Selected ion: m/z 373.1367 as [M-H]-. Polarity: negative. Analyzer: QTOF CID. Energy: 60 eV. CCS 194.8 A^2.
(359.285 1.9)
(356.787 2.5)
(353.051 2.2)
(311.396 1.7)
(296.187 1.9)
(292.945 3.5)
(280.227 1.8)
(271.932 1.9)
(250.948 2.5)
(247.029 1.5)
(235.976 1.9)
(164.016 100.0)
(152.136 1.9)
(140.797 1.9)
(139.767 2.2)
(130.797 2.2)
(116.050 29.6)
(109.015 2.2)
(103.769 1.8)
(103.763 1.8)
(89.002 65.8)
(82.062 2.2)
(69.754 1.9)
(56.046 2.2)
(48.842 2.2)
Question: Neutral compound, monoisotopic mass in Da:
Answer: 374.1442
Question: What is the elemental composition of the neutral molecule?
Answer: C20H20F2N2O3
Question: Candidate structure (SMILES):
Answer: Cc1ccc(CC(=O)N2CCN(C(=O)c3c(F)ccc(O)c3F)CC2)cc1
